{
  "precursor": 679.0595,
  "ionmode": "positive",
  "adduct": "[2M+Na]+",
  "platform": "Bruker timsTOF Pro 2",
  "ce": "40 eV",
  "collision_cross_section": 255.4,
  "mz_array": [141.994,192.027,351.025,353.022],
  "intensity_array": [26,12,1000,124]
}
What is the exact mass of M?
328.0352
Q: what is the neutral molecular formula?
C13H13FN2O3S2
